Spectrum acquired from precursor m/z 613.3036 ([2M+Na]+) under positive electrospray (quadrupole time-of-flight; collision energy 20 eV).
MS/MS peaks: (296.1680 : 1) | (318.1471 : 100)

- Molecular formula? C19H21NO2
- Annotated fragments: 318.1471 C19H21NNaO2+
